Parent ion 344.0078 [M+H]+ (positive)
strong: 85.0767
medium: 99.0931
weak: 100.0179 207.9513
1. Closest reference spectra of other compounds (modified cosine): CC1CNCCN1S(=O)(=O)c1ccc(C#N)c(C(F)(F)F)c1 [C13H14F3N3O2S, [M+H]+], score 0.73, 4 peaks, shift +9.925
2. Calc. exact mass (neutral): 342.9990
3. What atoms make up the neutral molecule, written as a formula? C12H14BrN3O2S
4. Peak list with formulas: 100.0179 C7H2N+; 99.0931 C5H11N2+; 85.0767 C4H9N2+
5. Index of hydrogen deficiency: 7
6. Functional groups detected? secondary amine, nitrile, sulfonamide, benzene ring, piperazine, aryl bromide
7. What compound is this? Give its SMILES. CC1CN(S(=O)(=O)c2cc(Br)cc(C#N)c2)CCN1
8. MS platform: Bruker timsTOF Pro 2
9. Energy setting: 60 eV
